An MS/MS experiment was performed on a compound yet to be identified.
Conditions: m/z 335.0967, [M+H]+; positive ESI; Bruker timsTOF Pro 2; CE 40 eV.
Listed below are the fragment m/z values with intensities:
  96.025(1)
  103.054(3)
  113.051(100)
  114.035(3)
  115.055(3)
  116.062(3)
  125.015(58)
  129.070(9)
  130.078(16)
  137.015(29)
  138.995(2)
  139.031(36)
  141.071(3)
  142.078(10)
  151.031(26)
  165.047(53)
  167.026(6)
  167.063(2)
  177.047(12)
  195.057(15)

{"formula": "C17H16ClFN2O2", "smiles": "N(C(=O)C1(c2ccc(Cl)cc2)CCOCC1)c1ccncc1F"}
